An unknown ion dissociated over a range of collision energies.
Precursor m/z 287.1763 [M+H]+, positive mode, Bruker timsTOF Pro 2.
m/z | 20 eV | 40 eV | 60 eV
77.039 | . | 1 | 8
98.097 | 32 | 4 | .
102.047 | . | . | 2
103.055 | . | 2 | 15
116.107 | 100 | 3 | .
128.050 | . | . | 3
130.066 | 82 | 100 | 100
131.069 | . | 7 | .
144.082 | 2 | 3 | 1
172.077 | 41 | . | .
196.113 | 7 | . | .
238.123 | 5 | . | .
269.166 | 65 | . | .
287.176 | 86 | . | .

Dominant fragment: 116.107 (C6H14NO+) at low energy, 130.066 (C9H8N+) at high energy.
Elemental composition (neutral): C17H22N2O2. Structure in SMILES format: C(C1CC(O)C1)N(C)C(=O)CCc1ccc2[nH]ccc2c1.
